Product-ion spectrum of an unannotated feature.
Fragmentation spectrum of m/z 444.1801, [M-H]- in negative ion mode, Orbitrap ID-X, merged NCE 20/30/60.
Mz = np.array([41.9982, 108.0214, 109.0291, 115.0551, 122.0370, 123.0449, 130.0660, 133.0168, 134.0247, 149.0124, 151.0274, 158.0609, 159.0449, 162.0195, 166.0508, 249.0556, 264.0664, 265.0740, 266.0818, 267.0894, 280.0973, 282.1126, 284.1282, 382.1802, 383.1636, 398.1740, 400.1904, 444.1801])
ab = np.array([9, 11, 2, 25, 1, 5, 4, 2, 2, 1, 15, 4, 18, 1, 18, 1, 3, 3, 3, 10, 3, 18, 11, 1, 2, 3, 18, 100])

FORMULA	C27H27NO5
GROUPS	carboxylic acid; amide; methoxy; benzene ring
SMILES	COc1ccc(C(=O)NC2(C(=O)O)Cc3ccccc3C2)cc1OCCc1cccc(C)c1
